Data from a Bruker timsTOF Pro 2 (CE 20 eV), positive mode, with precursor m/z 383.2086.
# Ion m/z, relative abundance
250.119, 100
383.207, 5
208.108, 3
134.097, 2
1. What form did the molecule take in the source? [M+H]+
2. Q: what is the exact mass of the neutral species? 382.2005
3. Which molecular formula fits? C21H26N4O3
4. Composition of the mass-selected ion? C21H27N4O3+
5. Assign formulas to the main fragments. 250.119 C12H16N3O3+, 208.108 C10H14N3O2+
6. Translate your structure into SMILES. Cc1nc(N2CCOCC2)[nH]c(=O)c1CCC(=O)N1c2ccccc2CC1C
